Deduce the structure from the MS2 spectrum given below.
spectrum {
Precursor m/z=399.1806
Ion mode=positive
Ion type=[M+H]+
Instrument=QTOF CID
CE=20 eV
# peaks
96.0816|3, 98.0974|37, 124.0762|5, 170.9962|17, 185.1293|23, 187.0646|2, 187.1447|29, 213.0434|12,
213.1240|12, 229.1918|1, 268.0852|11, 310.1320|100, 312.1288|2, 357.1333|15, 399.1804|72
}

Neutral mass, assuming [M+H]+: 399.1806 - 1.0073 = 398.1733 Da.
Taking C18H27ClN4O4 from the 108 candidates at 10 ppm (+3.1 ppm error, RDBE 7).
Interpreting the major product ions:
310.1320 C15H21ClN3O2+, loss of C3H7NO2
187.1447 C9H19N2O2+, loss of C9H9ClN2O2
185.1293 C9H17N2O2+, loss of C9H11ClN2O2
170.9962 C6H4ClN2O2+, loss of C12H24N2O2
98.0974 C6H12N+, loss of C12H16ClN3O4
Fragment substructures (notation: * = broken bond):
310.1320 *C1CCCN(C(=O)Nc2cc(Cl)cnc2OC(C)C)CC1
187.1447 *N1CCCC(N(C)CC(=O)O)CC1
185.1293 *N1CCCC(N(C)CC(=O)O)CC1
170.9962 *Oc1ncc(Cl)cc1NC(*)=O
What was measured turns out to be CC(C)Oc1ncc(Cl)cc1NC(=O)N1CCCC(N(C)CC(=O)O)CC1, i.e. C18H27ClN4O4.
